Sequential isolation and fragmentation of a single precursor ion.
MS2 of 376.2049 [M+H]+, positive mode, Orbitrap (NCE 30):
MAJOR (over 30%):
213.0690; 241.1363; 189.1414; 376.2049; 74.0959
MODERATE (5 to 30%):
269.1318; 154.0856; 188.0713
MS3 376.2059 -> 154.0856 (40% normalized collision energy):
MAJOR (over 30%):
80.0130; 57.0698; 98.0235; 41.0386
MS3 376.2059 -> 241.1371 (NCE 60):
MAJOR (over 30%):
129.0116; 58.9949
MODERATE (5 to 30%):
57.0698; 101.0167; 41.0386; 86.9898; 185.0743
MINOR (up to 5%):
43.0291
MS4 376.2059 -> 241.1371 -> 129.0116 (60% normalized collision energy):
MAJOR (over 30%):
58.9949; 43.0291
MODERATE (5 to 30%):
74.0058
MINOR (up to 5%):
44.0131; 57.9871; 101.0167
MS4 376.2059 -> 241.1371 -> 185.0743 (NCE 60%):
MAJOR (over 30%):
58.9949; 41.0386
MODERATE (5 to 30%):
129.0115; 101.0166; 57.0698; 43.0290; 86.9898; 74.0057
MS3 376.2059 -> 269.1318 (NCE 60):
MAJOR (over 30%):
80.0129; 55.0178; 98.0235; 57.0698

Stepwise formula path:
C20H30N3O2S+ -(C12H18N2S)-> C8H12NO2+
C20H30N3O2S+ -(C8H9NO)-> C12H21N2OS+ -(C4H8)-> C8H13N2OS+
C20H30N3O2S+ -(C7H9N)-> C13H21N2O2S+
Formula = C20H29N3O2S
Smiles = CCCCN=C1SC(CC(=O)Nc2cccc(C)c2)C(=O)N1CCCC
Name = 2-[3-butyl-2-(butylimino)-4-oxo-1,3-thiazolidin-5-yl]-N-(3-methylphenyl)acetamide
